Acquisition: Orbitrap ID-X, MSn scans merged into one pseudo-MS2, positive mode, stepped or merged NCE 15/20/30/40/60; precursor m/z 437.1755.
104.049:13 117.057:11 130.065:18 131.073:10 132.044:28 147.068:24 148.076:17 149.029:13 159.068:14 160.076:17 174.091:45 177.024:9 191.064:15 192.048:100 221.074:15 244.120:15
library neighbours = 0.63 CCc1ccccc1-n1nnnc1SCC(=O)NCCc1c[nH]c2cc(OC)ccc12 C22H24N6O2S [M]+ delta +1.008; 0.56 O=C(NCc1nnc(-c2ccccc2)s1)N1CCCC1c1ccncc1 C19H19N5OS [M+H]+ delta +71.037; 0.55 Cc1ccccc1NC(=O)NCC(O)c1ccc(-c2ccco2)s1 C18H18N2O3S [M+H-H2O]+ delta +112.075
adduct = [M+H]+
neutral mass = 436.1681
formula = C22H24N6O2S
precursor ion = C22H25N6O2S+
fragments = 174.091 C11H12NO+; 160.076 C10H10NO+; 159.068 C10H9NO+; 148.076 C9H10NO+; 147.068 C9H9NO+; 132.044 C8H6NO+; 130.065 C9H8N+; 104.049 C7H6N+
diagnostic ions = 130.065 = indolylmethyl (quinolinium)
groups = amide; methoxy; thioether; benzene ring; indole
smiles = COc1ccc2c(CCNC(=O)C(C)Sc3nnnn3-c3cccc(C)c3)c[nH]c2c1
